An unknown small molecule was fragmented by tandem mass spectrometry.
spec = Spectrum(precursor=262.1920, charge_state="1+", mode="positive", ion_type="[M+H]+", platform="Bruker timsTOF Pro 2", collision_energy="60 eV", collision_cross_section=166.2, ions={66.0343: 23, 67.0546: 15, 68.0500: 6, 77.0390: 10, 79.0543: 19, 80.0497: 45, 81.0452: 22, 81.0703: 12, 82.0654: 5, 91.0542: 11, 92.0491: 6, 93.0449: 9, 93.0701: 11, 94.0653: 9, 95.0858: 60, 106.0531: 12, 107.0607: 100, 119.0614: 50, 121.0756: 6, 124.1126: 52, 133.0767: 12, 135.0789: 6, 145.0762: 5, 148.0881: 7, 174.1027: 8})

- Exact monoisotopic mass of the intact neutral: 261.1841
- Which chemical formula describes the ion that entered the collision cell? C15H24N3O+
- Annotate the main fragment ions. 124.1126 C8H14N+, 119.0614 C7H7N2+, 107.0607 C6H7N2+, 95.0858 C7H11+, 80.0497 C5H6N+
- m/z 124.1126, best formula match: C8H14N+
- Which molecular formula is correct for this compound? C15H23N3O
- What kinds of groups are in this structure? methoxy; pyrrolidine; pyrimidine
- Compound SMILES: COCc1nc(C)cc(N2CC3CCCCC3C2)n1
